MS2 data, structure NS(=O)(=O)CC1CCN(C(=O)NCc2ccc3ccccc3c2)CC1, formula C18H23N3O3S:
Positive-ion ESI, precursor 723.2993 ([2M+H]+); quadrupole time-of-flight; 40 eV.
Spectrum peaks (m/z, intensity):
# mz|Relative intensity|annotation
141.0704|19|C11H9+
179.0857|31|
181.0795|3|
205.0660|7|
234.0911|3|C16H12NO+
362.1531|100|C18H24N3O3S+
CCS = 256.1
